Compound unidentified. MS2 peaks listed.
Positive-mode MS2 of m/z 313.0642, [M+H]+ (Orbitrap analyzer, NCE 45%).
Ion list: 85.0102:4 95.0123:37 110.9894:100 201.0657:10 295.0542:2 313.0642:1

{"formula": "C16H12N2O3S", "smiles": "O=C(Nc1ccc(NC(=O)c2cccs2)cc1)c1ccco1", "name": "N-{4-[(2-thienylcarbonyl)amino]phenyl}-2-furamide"}
